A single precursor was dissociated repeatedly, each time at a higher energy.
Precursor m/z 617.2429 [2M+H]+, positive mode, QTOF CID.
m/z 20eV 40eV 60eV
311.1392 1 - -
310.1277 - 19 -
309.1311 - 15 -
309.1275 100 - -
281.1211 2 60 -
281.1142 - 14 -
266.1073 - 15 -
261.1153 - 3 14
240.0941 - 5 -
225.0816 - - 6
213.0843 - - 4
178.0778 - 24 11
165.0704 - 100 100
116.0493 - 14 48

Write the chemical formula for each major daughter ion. 309.1275 C16H14FN6+, 116.0493 C8H6N+
Which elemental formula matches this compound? C16H13FN6
Inferred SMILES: Cc1nnnn1-c1cc(NCc2cccc(C#N)c2)ccc1F
